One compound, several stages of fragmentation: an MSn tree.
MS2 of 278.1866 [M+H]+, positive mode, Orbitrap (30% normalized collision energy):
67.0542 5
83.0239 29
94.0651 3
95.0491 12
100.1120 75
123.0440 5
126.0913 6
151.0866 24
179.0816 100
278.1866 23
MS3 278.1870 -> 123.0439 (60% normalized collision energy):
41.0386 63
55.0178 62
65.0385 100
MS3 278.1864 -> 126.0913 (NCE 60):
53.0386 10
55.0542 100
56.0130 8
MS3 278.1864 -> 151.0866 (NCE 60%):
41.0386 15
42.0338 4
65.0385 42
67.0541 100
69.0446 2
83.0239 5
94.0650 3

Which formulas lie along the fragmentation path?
C15H24N3O2+ -(C8H12N2O)-> C7H12NO+
C15H24N3O2+ -(C7H13NO)-> C8H11N2O+
FORMULA: C15H23N3O2
SMILES: Cc1noc(C2C(C(=O)N3CCCCCC3)C2(C)C)n1
